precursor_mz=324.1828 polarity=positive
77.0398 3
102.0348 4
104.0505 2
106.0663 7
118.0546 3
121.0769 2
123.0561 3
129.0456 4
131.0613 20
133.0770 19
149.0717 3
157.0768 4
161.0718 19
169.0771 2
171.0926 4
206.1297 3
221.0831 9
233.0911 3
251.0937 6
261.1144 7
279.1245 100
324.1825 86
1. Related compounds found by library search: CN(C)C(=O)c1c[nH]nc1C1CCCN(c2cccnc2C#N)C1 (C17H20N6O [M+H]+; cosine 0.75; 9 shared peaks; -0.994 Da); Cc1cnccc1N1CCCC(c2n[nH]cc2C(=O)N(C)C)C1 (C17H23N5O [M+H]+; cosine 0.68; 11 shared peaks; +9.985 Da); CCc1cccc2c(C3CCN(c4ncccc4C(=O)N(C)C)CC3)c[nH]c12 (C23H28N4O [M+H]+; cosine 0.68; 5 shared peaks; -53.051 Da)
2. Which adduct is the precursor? [M+H]+
3. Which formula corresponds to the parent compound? C18H21N5O
4. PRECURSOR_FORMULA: C18H22N5O+
5. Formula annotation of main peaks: 279.1245 C16H15N4O+; 161.0718 C9H9N2O+; 131.0613 C8H7N2+
6. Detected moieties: amide, aniline nitrogen, nitrile, benzene ring, piperidine, pyrazole
7. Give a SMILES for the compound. CN(C)C(=O)c1c[nH]nc1C1CCCN(c2ccc(C#N)cc2)C1
8. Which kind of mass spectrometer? Bruker timsTOF Pro 2
9. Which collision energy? stepped 20/40/60 eV
10. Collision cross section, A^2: 180.3
